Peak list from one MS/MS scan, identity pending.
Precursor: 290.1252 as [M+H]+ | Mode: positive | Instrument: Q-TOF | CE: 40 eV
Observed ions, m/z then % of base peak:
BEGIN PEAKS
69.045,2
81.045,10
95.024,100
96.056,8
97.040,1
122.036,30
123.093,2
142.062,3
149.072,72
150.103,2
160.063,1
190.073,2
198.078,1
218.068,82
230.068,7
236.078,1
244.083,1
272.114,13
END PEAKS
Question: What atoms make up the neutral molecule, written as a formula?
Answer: C13H15N5O3
Question: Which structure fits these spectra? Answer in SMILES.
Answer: O=C(O)Cn1ccc(NC(=O)c2cnn(CC3CC3)c2)n1
